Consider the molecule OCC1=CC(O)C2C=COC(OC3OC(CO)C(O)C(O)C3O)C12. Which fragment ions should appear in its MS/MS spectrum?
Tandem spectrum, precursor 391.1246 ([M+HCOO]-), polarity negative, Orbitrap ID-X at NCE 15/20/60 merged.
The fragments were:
183.0657 = 100 "C9H11O4-"; 44.9978 = 84 "CHO2-"; 345.1173 = 36 "C15H21O9-"; 391.1229 = 31; 165.0552 = 16 "C9H9O3-"
